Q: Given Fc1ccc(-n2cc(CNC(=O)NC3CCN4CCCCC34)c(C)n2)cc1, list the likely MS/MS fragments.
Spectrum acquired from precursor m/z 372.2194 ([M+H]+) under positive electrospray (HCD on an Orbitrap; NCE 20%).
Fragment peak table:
372.2201 34 C20H27FN5O+
196.1440 4 C10H18N3O+
189.0822 22 C11H10FN2+
177.0819 2 C10H10FN2+
167.1174 4 C9H15N2O+
145.0643 12
141.1384 100 C8H17N2+
124.1114 3 C8H14N+
